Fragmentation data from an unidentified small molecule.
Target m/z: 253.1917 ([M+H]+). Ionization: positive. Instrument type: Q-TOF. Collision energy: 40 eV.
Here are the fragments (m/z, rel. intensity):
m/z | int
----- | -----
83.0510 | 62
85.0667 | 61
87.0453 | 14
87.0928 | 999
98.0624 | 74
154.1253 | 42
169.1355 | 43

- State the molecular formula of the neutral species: C14H24N2O2
- Best-matching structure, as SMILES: CC(C)CC(=O)N1CCN(C(=O)C2CCC2)CC1
